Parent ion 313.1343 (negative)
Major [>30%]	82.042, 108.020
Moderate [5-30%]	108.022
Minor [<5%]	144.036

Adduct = [M-H]-
Candidate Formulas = C13H22N4O3S (+1.0 ppm), C11H24F2N4S2 (+1.7 ppm), C10H23FN4O4S (-2.6 ppm), C15H20F2N2O3 (-8.3 ppm), C10H26N4O3S2 (-9.7 ppm); 41 CHNOPSFCl formulas within 10 ppm
Formula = C13H22N4O3S
Smiles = CCCCS(=O)(=O)N1CCC(n2ccc(NC(C)=O)n2)C1
Name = N-{1-[1-(butane-1-sulfonyl)pyrrolidin-3-yl]-1H-pyrazol-3-yl}acetamide
Instrument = Bruker timsTOF Pro 2
Collision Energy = 60 eV
Ccs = 171.0
